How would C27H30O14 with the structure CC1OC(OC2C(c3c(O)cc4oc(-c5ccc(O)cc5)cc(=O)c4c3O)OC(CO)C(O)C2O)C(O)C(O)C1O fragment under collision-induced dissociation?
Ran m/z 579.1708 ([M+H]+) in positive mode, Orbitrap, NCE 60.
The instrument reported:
57.034 70
71.049 299
85.028 245
267.065 151
271.061 76
281.082 119
283.061 999
284.068 133
295.060 173
309.076 359
313.071 655
323.092 169
333.076 56
337.071 102
349.071 117
361.071 59
